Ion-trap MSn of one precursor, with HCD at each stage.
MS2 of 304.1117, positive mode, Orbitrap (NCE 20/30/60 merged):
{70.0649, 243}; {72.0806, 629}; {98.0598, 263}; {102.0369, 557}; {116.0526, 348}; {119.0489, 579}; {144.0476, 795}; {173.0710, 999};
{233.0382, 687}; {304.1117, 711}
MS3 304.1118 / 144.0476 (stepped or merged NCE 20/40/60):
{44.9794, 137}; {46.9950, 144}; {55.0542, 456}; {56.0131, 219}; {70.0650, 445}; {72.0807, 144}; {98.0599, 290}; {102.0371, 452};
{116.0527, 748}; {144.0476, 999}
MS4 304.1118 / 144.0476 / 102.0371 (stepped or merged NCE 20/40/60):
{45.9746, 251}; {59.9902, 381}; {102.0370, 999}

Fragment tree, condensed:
C15H18N3O2S+, minus C9H8N2O gives C6H10NOS+, minus C2H2O gives C4H8NS+
Q: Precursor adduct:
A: [M+H]+
Q: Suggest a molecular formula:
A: C15H17N3O2S
Q: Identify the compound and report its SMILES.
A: Cc1cccc(-c2nnc(SCC(=O)N3CCCC3)o2)c1
